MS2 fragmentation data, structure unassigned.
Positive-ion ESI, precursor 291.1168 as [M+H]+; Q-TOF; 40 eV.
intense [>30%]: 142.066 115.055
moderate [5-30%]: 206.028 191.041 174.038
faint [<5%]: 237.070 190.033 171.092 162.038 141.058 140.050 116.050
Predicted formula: C15H18N2O2S. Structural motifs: sulfonamide, benzene ring, pyridine. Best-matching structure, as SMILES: Cc1cnc2c(S(=O)(=O)N(C)CC3CC3)cccc2c1.
